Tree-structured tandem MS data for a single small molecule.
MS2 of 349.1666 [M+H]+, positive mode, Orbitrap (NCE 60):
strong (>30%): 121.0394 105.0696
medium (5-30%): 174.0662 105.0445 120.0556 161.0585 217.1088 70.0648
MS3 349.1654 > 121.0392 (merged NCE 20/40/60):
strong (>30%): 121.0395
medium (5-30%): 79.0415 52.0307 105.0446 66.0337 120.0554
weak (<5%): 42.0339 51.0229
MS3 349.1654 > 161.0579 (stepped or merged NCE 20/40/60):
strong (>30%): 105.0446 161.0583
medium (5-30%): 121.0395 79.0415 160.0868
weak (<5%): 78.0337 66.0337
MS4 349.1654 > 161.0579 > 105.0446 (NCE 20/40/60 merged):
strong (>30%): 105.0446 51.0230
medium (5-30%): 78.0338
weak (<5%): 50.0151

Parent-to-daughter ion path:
C20H21N4O2+ -(C14H16N2O)-> C6H5N2O+
C20H21N4O2+ -(C12H14NO)-> C8H7N3O+ -(C2H2NO)-> C6H5N2+
- From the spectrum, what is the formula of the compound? C20H20N4O2
- Structure, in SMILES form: c1(C)ccccc1CC(=O)N1CCC(c2nc(-c3ccncc3)no2)C1
- Common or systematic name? 2-(2-METHYLPHENYL)-1-{3-[3-(PYRIDIN-4-YL)-1,2,4-OXADIAZOL-5-YL]PYRROLIDIN-1-YL}ETHAN-1-ONE
